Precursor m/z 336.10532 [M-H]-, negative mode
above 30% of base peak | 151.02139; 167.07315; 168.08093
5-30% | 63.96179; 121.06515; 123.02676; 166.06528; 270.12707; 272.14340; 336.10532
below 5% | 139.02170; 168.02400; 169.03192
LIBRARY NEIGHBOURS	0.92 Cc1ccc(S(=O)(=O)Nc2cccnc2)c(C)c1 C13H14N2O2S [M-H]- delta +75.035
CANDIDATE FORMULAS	C11H19N3O9 (+1.4 ppm), C20H19NO2S (-3.1 ppm), C18H13F2N5 (-3.9 ppm), C13H24NO5PS (+3.9 ppm); 31 CHNOPSFCl formulas within 5 ppm
FORMULA	C20H19NO2S
SMILES	c1c(C)ccc(S(=O)(=O)Nc2ccc(-c3ccccc3)cc2)c1C
INSTRUMENT	Orbitrap ID-X
COLLISION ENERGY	NCE 60
